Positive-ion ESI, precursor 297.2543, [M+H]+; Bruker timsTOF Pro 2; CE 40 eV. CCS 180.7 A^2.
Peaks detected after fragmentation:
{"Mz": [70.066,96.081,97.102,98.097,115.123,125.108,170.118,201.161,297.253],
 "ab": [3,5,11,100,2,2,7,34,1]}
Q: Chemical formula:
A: C17H32N2O2
Q: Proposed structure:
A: CCC(OC1CCCC(C)C1)C(=O)NC1CCN(C)CC1
Q: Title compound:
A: 2-[(3-methylcyclohexyl)oxy]-N-(1-methylpiperidin-4-yl)butanamide
